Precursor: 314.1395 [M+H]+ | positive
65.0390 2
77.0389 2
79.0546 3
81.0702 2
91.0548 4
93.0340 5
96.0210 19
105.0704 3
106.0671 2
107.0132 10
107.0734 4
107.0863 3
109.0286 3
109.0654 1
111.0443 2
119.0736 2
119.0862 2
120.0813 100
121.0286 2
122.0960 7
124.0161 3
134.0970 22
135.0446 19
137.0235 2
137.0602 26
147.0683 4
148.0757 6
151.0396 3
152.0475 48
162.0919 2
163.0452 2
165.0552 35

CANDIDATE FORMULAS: C11H25ClN3O3P (+0.1 ppm), C10H21ClFN5O3 (+1.7 ppm), C9H21FN5O4P (+2.2 ppm), C18H19NO4 (+2.6 ppm); 35 CHNOPSFCl formulas within 10 ppm
FORMULA: C18H19NO4
FRAGMENTS: 165.0552 C9H9O3+, 137.0602 C8H9O2+, 120.0813 C8H10N+
SMILES: Cc1ccc(NC(=O)COc2ccc3c(c2)OCCO3)c(C)c1
INSTRUMENT: Bruker timsTOF Pro 2
COLLISION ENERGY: 40 eV
CCS: 179.1
